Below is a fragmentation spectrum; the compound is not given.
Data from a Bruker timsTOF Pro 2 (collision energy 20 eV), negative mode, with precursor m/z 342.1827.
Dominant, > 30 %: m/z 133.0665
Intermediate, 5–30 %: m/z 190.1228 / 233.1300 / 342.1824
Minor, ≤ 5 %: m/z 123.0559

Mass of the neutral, [M-H]- basis: 342.1827 + 1.0073 = 343.1900 Da
A 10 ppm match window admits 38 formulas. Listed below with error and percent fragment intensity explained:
C12H25N9OS -0.9 ppm, 100%
C19H25N3O3 +1.1 ppm, 100%
C16H26FN3O4 -2.2 ppm, 100%
C14H26ClN7O +3.6 ppm, 100%
C15H21N9O +8.9 ppm, 100%
Both C19H25N3O3 and C15H21N9O account for the product ions equally. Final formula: C19H25N3O3 (+1.1 ppm, RDBE 9).
Consistent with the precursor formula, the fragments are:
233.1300 C13H17N2O2-, loss of C6H7NO
190.1228 C12H16NO-, loss of C7H8N2O2
133.0665 C9H9O-, loss of C10H15N3O2
This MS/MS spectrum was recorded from Cc1noc(C)c1CNC(=O)N1CCOC(CCc2ccccc2)C1, which has the formula C19H25N3O3.
